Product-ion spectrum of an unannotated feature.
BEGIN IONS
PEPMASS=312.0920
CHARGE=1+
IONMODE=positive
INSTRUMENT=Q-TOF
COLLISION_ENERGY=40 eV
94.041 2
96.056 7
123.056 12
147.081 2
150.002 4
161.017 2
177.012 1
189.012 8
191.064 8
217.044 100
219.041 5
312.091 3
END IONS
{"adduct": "[M+H]+", "precursor_ion": "C15H14N5OS+", "fragments": "217.044 C11H9N2OS+, 191.064 C10H11N2S+, 189.012 C9H5N2OS+", "formula": "C15H13N5OS", "rdbe": "12", "groups": "amide, aniline nitrogen, benzene ring, thiazole", "smiles": "Nc1nccnc1C(=O)Nc1ccc2nc(C3CC3)sc2c1"}
